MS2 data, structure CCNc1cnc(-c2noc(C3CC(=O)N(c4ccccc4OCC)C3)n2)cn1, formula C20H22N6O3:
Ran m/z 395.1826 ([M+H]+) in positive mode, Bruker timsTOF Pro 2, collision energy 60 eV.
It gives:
120.0448(100.0) / 95.0609(77.1) / 164.0938(44.8) / 122.0615(41.3) / 77.0394(34.7) / 148.0762(31.7) / 117.0579(25.9) / 135.0685(24.4)
158.0607(22.6) / 150.0918(18.5) / 103.0548(17.9) / 131.0496(17.5) / 130.0655(15.6) / 95.0498(15.4) / 67.0301(13.9) / 106.0655(10.0)
Ion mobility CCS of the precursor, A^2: 192.7
